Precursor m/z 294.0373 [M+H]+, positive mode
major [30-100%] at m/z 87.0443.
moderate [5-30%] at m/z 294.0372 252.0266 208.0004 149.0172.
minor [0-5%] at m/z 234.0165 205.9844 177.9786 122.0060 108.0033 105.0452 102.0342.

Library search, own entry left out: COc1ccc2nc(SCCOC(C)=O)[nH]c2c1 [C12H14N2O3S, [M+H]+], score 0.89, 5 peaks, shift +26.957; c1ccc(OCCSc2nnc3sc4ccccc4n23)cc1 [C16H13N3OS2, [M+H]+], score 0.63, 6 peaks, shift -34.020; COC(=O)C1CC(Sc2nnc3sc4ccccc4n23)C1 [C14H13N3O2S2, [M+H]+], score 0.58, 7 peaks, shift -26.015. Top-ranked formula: C12H11N3O2S2. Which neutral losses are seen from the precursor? C2H2O (ketene) to 252.0266. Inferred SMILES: CC(=O)OCCSc1nnc2sc3ccccc3n12. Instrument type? Bruker timsTOF Pro 2. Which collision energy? 20/40/60 eV combined. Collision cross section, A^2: 157.8.
